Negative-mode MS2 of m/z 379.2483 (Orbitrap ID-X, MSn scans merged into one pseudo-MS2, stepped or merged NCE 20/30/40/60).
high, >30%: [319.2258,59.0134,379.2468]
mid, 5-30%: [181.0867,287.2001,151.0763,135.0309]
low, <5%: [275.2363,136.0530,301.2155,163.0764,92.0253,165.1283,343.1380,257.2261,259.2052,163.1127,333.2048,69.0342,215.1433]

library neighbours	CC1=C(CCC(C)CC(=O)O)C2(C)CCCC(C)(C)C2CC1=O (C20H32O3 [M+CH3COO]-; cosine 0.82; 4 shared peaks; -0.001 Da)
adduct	[M-H]-
neutral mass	380.2563
formula	C22H36O5
fragments	319.2258 C20H31O3-; 301.2155 C20H29O2-; 287.2001 C19H27O2-; 275.2363 C19H31O-; 181.0867 C10H13O3-; 151.0763 C9H11O2-; 136.0530 C8H8O2-; 59.0134 C2H3O2-
neutral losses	C2H4O2 (acetic acid) to 319.2258
class	Prenol lipids / Diterpenoids
groups	carboxylic acid; ester; alcohol
smiles	C(C)(CCC1=C(C)C(O)C(OC(C)=O)C2C(C)(C)CCCC12C)CC(=O)O
name	5-(4-acetyloxy-3-hydroxy-2,5,5,8a-tetramethyl-3,4,4a,6,7,8-hexahydronaphthalen-1-yl)-3-methylpentanoic acid
